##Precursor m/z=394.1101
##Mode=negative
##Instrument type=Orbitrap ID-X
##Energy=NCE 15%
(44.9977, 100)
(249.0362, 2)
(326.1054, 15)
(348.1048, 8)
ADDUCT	[M+HCOO]-
NEUTRAL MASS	349.1126
CANDIDATE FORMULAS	C15H22Cl2FN3O (-1.4 ppm), C18H17F2NO4 (-1.9 ppm), C9H16F5N7S (+3.1 ppm); 43 CHNOPSFCl formulas within 5 ppm
FORMULA	C18H17F2NO4
FRAGMENTS	348.1048 C18H16F2NO4-
SMILES	O=C(c1cc(F)c(Oc2ccccc2)c(F)c1)N1CC(O)CC1CO
